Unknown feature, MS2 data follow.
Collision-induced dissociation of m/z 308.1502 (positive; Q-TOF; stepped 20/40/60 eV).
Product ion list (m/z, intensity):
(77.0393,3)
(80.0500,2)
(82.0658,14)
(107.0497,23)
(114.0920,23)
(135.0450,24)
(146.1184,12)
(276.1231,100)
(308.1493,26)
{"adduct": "[M+H]+", "formula": "C16H21NO5", "smiles": "COCC1CC(OC)CN1C(=O)Cc1ccc(C(=O)O)cc1"}
